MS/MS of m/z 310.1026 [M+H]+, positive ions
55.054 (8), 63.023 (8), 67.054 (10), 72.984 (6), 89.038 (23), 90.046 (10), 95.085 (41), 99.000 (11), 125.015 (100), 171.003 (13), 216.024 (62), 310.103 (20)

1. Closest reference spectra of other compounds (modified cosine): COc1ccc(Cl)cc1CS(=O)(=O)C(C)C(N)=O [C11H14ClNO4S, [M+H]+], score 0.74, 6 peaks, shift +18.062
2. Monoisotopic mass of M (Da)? 309.0954
3. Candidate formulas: C22H12FN (-0.2 ppm), C16H20ClNOS (-0.3 ppm), C8H16ClN7O4 (+0.3 ppm), C9H17ClFN7S (+4.7 ppm), C11H15ClF3N5 (-4.8 ppm); 23 CHNOPSFCl formulas within 5 ppm
4. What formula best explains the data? C16H20ClNOS
5. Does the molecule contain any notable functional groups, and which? amide, thioether, benzene ring, aryl chloride
6. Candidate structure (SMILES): O=C(CSCc1ccccc1Cl)NC1CC2CCC1C2
7. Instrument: Orbitrap ID-X, MSn scans merged into one pseudo-MS2
8. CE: NCE 20/30/40/60 merged
